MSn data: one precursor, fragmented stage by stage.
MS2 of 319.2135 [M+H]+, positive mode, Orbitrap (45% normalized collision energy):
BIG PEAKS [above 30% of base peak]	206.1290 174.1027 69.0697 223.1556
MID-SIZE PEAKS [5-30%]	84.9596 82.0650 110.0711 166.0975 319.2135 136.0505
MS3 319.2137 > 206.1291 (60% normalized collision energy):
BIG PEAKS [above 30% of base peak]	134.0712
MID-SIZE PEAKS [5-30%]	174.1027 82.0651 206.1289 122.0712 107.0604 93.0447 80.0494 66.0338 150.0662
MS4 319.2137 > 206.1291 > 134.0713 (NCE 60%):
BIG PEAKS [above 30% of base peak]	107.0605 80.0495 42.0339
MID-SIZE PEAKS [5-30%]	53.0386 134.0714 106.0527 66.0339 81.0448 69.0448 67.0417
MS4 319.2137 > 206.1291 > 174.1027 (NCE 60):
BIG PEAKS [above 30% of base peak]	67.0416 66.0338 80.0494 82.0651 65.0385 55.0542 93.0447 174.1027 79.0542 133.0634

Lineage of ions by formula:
C17H27N4O2+ -(C6H11NO)-> C11H16N3O+ -(C4H8O)-> C7H8N3+
C17H27N4O2+ -(C6H11NO)-> C11H16N3O+ -(CH4O)-> C10H12N3+
Composition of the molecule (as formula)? C17H26N4O2
Write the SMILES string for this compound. COC1CC(CNC(=O)C2CCCC2)N(c2cc(C)ncn2)C1
